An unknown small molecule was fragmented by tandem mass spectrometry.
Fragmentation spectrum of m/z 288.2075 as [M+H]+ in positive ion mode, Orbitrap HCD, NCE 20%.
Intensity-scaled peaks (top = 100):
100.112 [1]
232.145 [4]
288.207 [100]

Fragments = 232.145 C13H18N3O+
Formula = C17H25N3O
Rdbe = 7
Groups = tertiary amine; nitrile; benzene ring; piperazine
Smiles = CC(C)CN1CCN(CCOc2cccc(C#N)c2)CC1
